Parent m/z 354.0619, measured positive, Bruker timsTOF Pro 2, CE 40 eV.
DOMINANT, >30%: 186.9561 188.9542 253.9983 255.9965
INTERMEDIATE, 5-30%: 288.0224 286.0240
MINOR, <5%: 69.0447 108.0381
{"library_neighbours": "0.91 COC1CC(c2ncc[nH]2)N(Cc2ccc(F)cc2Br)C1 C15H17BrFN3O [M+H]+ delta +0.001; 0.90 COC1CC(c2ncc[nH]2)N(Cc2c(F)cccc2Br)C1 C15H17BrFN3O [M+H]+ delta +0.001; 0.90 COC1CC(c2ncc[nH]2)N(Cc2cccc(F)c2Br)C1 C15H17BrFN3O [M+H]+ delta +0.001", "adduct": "[M+H]+", "formula": "C15H17BrFN3O", "smiles": "c1cc(Br)c(F)c(CN2CC(OC)CC2c2ncc[nH]2)c1"}
